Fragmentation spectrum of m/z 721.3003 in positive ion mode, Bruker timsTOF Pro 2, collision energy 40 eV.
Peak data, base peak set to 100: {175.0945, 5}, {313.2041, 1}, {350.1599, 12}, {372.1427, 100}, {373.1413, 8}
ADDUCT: [2M+Na]+
FORMULA: C19H19N5O2
